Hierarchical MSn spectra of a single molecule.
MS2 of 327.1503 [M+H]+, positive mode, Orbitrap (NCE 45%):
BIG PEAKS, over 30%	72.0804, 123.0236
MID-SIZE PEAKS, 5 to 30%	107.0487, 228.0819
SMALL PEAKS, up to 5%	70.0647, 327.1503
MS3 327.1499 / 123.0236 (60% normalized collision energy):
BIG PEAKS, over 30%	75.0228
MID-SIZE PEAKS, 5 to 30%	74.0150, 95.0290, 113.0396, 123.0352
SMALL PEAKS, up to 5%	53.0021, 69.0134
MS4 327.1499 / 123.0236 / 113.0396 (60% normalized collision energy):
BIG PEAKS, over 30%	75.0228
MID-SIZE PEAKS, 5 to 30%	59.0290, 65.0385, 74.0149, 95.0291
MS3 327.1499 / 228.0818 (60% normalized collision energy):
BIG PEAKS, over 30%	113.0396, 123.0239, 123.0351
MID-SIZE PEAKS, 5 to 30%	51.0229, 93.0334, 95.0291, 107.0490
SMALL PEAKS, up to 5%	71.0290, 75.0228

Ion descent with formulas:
C19H20FN2O2+, minus C12H16N2O gives C7H4FO+
C19H20FN2O2+, minus C5H9NO gives C14H11FNO+
formula	C19H19FN2O2
smiles	O=C(Nc1ccc(CC(=O)N2CCCC2)cc1)c1cccc(F)c1
